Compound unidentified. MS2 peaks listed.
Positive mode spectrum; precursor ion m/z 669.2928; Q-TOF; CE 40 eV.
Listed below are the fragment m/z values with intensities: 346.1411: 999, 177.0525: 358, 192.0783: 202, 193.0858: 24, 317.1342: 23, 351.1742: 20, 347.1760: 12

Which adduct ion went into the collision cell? [2M+Na]+. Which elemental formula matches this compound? C20H21NO3. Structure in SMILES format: O=C(O)C1CCCCC1C(=O)Nc1ccccc1-c1ccccc1. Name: 2-[([1,1'-biphenyl]-2-ylamino)carbonyl]cyclohexanecarboxylic acid.
